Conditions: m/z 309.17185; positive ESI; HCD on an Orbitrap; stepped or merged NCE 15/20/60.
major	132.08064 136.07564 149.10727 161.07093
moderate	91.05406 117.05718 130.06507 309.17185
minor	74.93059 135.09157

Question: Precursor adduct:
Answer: [M+H]+
Question: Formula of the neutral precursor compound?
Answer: C18H20N4O
Question: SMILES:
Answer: O=C(Nc1ccc2c(n1)CCC2)NC(c1ccccn1)C1CC1
